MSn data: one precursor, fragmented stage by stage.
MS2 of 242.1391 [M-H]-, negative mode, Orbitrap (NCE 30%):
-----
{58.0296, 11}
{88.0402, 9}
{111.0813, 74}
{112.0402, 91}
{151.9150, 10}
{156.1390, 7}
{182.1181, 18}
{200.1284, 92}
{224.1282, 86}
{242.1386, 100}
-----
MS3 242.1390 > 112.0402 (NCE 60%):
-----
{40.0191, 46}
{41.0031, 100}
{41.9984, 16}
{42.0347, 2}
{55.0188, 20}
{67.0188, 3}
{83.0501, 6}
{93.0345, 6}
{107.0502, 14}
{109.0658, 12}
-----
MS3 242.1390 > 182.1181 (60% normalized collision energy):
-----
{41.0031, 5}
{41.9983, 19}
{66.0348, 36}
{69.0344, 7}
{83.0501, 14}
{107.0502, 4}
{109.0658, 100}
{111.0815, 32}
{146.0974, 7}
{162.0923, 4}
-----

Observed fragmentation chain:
C12H20NO4- -(C7H14O2)-> C5H6NO2-
C12H20NO4- -(C2H4O2)-> C10H16NO2-
Empirical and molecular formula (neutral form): C12H21NO4. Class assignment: Lipids and lipid-like molecules > Fatty Acyls > Fatty acids and conjugates. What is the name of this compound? 8-acetamido-2-methyl-7-oxononanoic acid. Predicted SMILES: CC(=O)NC(C)C(=O)CCCCC(C)C(=O)O.
